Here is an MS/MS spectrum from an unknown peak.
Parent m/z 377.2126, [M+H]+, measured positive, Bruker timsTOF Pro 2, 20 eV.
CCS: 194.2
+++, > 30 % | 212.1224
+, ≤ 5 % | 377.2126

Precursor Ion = C18H29N6OS+
Formula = C18H28N6OS
Smiles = CCc1nc(CN2CCN(C(=O)Nc3cnn(C(C)(C)C)c3)CC2)cs1
